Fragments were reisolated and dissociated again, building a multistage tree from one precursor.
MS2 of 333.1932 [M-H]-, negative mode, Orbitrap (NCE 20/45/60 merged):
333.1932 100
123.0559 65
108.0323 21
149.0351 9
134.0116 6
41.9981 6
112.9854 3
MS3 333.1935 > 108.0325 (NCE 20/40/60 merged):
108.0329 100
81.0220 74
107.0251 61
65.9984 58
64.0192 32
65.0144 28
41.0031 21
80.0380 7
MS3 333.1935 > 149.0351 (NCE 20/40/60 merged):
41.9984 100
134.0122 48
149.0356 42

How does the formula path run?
C17H25N4O3- -(C12H21N2O2)-> C5H4N2O-
C17H25N4O3- -(C10H20N2O)-> C7H5N2O2-
{"formula": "C17H26N4O3", "smiles": "COc1cc(NC(=O)N2CCN(C3CCOCC3)CC2C)ccn1"}
